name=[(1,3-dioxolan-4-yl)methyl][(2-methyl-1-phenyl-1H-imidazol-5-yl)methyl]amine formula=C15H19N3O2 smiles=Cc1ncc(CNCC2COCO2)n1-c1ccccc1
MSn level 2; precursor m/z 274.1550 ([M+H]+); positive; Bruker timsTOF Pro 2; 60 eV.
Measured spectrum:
strong (>30%): 91.055 117.058 118.066
medium (5-30%): 77.039 [C6H5+] 130.066 159.092 [C10H11N2+] 171.092 [C11H11N2+]
weak (<5%): 65.039 70.066 [C4H8N+] 103.054
